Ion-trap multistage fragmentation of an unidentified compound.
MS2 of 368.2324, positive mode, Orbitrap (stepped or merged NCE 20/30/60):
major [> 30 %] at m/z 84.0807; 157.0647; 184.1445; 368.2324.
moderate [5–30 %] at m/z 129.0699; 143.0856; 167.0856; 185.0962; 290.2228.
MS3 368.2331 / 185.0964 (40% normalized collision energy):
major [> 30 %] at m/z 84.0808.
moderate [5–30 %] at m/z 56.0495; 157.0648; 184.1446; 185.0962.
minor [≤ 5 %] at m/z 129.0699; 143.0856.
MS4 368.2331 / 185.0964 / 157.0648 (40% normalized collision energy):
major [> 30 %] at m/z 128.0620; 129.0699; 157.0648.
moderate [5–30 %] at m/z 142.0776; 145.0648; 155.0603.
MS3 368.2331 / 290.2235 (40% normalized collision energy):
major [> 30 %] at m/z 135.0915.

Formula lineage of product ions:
C22H30N3O2+, minus C9H17N3O gives C13H13O+, minus C2H4 gives C11H9O+
{"adduct": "[M+H]+", "formula": "C22H29N3O2", "smiles": "O=C(C1CC12CCCc1ccccc12)N1CCCC(N2CCNCC2=O)C1"}
